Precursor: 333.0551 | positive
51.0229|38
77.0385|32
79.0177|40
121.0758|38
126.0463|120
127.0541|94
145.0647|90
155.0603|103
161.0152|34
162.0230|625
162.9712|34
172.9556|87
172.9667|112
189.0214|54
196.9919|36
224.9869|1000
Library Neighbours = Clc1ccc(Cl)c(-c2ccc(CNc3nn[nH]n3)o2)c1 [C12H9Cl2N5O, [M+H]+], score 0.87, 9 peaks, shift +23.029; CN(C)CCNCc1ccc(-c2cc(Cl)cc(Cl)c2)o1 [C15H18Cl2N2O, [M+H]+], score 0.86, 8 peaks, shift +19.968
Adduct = [M+H]+
Neutral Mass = 332.0483
Formula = C17H14Cl2N2O
Fragments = 224.9869 C11H7Cl2O+; 196.9919 C10H7Cl2+; 162.0230 C10H7Cl+; 161.0152 C10H6Cl+; 121.0758 C7H9N2+; 79.0177 C5H3O+; 77.0385 C6H5+; 51.0229 C4H3+
Name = 1-[5-(3,5-dichlorophenyl)furan-2-yl]-N-(pyridin-2-ylmethyl)methanamine
Smiles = Clc1cc(Cl)cc(-c2ccc(CNCc3ccccn3)o2)c1
Instrument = Orbitrap ID-X, MSn scans merged into one pseudo-MS2
Collision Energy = stepped or merged NCE 15/20/40/60
